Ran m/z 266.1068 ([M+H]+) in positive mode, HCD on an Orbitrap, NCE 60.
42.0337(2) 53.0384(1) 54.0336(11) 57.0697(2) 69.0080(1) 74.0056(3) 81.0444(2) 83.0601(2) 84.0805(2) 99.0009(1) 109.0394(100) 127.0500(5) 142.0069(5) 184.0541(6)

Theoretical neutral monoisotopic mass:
265.0997
Assigned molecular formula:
C11H15N5OS
Give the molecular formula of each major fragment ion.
184.0541 C7H10N3OS+, 142.0069 C4H4N3OS+, 109.0394 C5H5N2O+
Can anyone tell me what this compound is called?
1-methyl-N-[5-(2-methylpropyl)-1,3,4-thiadiazol-2-yl]-1H-pyrazole-5-carboxamide
SMILES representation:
CC(C)Cc1nnc(NC(=O)c2ccnn2C)s1
